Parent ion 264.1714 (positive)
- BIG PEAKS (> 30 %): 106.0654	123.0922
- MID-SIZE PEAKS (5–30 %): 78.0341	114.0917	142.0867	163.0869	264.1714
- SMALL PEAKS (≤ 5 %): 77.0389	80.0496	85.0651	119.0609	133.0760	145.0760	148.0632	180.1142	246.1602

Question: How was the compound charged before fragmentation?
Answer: [M+H]+
Question: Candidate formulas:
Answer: C11H22FN3O3 (-1.5 ppm), C14H21N3O2 (+2.8 ppm), C13H26ClNO2 (-4.1 ppm), C7H18FN9O (+8.7 ppm); 8 CHNOPSFCl formulas within 10 ppm
Question: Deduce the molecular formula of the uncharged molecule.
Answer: C14H21N3O2
Question: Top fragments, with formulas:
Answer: 123.0922 C7H11N2+; 106.0654 C7H8N+; 78.0341 C5H4N+
Question: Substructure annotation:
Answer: amide; pyridine
Question: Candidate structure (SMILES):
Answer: CC(NC(=O)CNC(=O)C(C)(C)C)c1ccccn1
Question: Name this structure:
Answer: 2,2-dimethyl-N-({[1-(pyridin-2-yl)ethyl]carbamoyl}methyl)propanamide
Question: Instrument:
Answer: Bruker timsTOF Pro 2
Question: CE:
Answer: stepped 20/40/60 eV
Question: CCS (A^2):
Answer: 160.4
